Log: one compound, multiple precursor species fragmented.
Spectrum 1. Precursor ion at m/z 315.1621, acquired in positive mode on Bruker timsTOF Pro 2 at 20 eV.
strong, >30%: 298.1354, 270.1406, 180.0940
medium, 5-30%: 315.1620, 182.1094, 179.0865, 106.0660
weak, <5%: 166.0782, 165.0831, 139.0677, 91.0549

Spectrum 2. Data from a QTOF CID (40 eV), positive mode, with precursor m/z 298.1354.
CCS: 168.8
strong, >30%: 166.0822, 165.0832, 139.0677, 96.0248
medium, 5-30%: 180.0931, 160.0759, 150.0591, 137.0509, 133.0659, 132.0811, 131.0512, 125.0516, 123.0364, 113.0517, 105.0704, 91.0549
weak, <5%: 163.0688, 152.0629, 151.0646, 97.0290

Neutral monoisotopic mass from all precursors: 314.1548 from 315.1621 as [M+H]+; 314.1547 from 298.1354 as [M+H-NH3]+.
1. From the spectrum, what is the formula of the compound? C17H19FN4O
2. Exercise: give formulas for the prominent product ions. from the [M+H]+ precursor, 298.1354 C17H17FN3O+; 270.1406 C16H17FN3+; 182.1094 C9H13FN3+; 180.0940 C9H11FN3+; 139.0677 C7H8FN2+
3. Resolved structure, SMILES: n1cc(F)ccc1N1CCN(C(=O)C(N)c2ccccc2)CC1
